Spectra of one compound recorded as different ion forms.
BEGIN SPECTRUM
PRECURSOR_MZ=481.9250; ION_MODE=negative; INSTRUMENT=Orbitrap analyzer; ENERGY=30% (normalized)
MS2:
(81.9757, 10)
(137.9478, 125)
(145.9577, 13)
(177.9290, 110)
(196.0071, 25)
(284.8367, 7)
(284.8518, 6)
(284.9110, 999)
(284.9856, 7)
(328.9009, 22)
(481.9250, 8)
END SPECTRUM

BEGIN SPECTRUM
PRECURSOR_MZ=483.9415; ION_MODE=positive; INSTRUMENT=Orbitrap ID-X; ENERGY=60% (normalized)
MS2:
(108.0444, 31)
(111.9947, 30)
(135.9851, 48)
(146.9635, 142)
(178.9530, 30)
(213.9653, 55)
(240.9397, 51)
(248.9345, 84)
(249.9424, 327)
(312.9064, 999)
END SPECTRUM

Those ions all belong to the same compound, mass 482.9323 from 481.9250 as [M-H]-; 482.9342 from 483.9415 as [M+H]+.
FORMULA: C18H11Cl2N3O3S3
FRAGMENTS: from the [M+H]+ precursor, 312.9064 C11H3Cl2N2OS2+, 248.9345 C10H2ClN2S2+, 135.9851 C6H2NOS+, 111.9947 C5H3ClN+
SMILES: CS(=O)(=O)c1ccc(NC(=O)c2cc(C#N)c(Sc3c(Cl)cncc3Cl)s2)cc1
